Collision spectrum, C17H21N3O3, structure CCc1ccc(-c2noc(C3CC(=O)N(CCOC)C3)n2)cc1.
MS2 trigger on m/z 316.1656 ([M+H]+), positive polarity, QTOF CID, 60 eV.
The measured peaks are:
77.039=0.12 [C6H5+] 79.055=0.10 [C6H7+] 80.050=0.07 [C5H6N+] 82.065=0.90 [C5H8N+] 103.054=0.10 [C8H7+] 105.070=0.07 [C8H9+] 110.060=1.00 [C6H8NO+] 147.092=0.03 [C9H11N2+]
